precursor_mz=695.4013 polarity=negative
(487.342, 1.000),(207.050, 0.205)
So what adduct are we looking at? [M+HCOO]-
What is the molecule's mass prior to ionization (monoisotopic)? 650.4030
Determine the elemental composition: C36H58O10
Identify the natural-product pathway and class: Terpenoids / Triterpenoids / Ursane and Taraxastane triterpenoids
Q: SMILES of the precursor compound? C(=O)(OC1OC(CO)C(O)C(O)C1O)C12CCC(C)C(C)(O)C1C1=CCC3C4(C)CC(O)C(O)C(C)(C)C4CCC3(C)C1(C)CC2
What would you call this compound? Rosamultin
Primary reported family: Rosaceae
MS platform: Orbitrap ID-X
Collision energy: 20% (normalized)
